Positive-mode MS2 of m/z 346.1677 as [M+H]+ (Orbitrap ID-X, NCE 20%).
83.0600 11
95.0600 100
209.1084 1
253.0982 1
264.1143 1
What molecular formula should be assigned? C17H20FN5O2. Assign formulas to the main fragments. 95.0600 C5H7N2+; 83.0600 C4H7N2+. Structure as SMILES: c1ccc(F)cc1C(=O)N1CCN(C(=O)NCc2cn[nH]c2C)CC1. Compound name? 4-(3-fluorobenzoyl)-N-[(3-methyl-1H-pyrazol-4-yl)methyl]piperazine-1-carboxamide.
